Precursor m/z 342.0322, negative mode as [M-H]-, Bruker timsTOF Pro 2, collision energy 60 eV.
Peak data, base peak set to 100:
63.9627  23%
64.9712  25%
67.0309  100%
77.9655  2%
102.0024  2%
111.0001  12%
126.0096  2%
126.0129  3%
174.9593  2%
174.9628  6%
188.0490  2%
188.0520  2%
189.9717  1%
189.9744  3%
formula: C13H14ClN3O4S
smiles: O=C(O)c1cc(Cl)cc(S(=O)(=O)NCCCn2cccn2)c1
